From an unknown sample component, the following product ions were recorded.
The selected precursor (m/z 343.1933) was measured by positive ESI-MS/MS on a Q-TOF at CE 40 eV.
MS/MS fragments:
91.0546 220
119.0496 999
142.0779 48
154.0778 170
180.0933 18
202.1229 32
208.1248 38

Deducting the [M+H]+ adduct from the precursor gives 343.1933 - 1.0073 = 342.1860 Da.
Of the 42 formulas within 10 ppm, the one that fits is C19H23FN4O (+1.3 ppm, RDBE 10).
Fragment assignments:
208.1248 C11H15FN3+, loss of C8H9NO
202.1229 C13H16NO+, loss of C6H8FN3
154.0778 C7H9FN3+, loss of C12H15NO
142.0779 C6H9FN3+, loss of C13H15NO
119.0496 C8H7O+, loss of C11H17FN4
91.0546 C7H7+, loss of C12H17FN4O
Which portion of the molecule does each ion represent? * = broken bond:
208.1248 *C1CCN(c2ncnc(CC)c2F)CC1
202.1229 *CCC(CC*)NC(=O)c1ccccc1C
142.0779 *N(*)c1ncnc(CC)c1F
119.0496 *C(=O)c1ccccc1C
The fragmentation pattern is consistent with CCc1ncnc(N2CCC(NC(=O)c3ccccc3C)CC2)c1F, formula C19H23FN4O.
Closely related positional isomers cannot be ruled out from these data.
